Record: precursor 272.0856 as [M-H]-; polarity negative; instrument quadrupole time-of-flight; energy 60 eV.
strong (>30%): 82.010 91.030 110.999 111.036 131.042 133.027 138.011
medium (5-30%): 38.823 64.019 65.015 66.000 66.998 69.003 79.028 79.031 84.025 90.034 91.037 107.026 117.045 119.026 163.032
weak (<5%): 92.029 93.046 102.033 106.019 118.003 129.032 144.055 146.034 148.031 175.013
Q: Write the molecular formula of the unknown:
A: C11H13F2N3O3
Q: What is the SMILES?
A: O=C(NCC1(C(=O)O)CC1)c1cnn(C)c1C(F)F
